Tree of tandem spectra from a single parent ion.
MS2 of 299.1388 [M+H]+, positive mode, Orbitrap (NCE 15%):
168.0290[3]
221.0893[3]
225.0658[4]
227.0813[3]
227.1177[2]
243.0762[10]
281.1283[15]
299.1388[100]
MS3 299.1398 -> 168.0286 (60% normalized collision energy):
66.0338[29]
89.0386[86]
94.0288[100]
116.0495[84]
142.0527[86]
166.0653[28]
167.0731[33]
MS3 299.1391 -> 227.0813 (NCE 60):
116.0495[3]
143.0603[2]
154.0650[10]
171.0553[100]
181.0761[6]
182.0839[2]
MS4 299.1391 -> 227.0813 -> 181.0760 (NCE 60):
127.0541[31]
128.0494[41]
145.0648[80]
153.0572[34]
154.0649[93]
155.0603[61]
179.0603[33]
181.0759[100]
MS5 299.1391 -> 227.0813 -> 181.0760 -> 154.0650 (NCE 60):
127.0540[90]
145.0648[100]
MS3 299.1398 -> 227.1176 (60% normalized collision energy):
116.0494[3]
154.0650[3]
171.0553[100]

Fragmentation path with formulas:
C17H19N2O3+ -(C4H8O)-> C13H11N2O2+ -(CH2O2)-> C12H9N2+ -(CHN)-> C11H8N+
C17H19N2O3+ -(C3H4O2)-> C14H15N2O+
Formula: C17H18N2O3
Smiles: CCCCN(C(=O)c1cccc(C(=O)O)n1)c1ccccc1
Name: 6-[butyl(phenyl)carbamoyl]pyridine-2-carboxylic acid
